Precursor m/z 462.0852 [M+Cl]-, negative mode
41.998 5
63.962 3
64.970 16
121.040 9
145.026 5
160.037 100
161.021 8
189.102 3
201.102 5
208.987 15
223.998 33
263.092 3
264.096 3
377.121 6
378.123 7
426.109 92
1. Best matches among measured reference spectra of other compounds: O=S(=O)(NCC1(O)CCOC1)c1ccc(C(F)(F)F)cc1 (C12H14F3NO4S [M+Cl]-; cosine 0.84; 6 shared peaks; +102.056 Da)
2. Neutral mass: 427.1177
3. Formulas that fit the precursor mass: C11H28Cl2N5O6P (+0.9 ppm), C17H22F4NO5P (-3.2 ppm), C19H20F3N3O3S (-4.6 ppm); 121 CHNOPSFCl formulas within 5 ppm
4. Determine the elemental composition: C19H20F3N3O3S
5. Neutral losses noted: ClH (hydrogen chloride) to 426.109
6. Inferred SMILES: O=C(c1ccncc1)N1CCC(CNS(=O)(=O)c2ccc(C(F)(F)F)cc2)CC1
7. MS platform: Orbitrap ID-X
8. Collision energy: NCE 15/20/60 merged
